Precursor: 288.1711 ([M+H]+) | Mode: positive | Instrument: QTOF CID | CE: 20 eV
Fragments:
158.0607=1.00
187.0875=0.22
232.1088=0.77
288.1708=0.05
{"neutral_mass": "287.1634", "formula": "C16H21N3O2", "smiles": "CC(C)(C)N(CC(N)=O)Cc1cc2ccccc2[nH]c1=O"}
